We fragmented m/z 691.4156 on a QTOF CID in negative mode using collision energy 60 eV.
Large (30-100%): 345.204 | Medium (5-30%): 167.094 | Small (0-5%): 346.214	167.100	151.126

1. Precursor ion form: [2M-H]-
2. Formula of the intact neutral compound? C17H26N6O2
3. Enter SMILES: CCC(CC)n1ncc(C(=O)N2CCCC(c3nc(=O)[nH][nH]3)C2)c1C
